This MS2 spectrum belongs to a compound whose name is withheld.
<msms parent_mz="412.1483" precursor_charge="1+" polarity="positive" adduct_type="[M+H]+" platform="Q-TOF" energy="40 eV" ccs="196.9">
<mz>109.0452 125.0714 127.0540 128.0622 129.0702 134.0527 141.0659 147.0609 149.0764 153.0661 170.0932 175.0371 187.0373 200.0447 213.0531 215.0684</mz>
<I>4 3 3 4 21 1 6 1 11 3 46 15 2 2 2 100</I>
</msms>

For [M+H]+ the neutral molecule weighs 412.1483 - 1.0073 = 411.1410.
Searched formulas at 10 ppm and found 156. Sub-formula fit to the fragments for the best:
C20H24F2NO4P -0.2 ppm, 100%
C17H23ClFN7S +0.5 ppm, 100%
C19H20F3N3O4 +1.1 ppm, 100%
C14H18FN9O5 -1.1 ppm, 100%
In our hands C19H20F3N3O4 and C14H18FN9O5 covered the product ions equally; we went with C19H20F3N3O4 (+1.1 ppm, RDBE 10).
Assign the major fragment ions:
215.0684 C11H10F3O+, loss of C8H11N3O3
175.0371 C8H6F3O+, loss of C11H15N3O3
141.0659 C6H9N2O2+, loss of C13H12F3NO2
129.0702 C10H9+, loss of C9H12F3N3O4
Fragment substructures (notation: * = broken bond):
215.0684 *C1CC(c2ccc(OC(F)(F)F)cc2)C1
175.0371 *C(*)c1ccc(OC(F)(F)F)cc1
129.0702 *c1ccc(C2CC(*)C2)cc1
We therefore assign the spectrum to O=C1NC(=O)C2(CCCN(C(=O)C3CC(c4ccc(OC(F)(F)F)cc4)C3)C2)N1, a compound of formula C19H20F3N3O4.
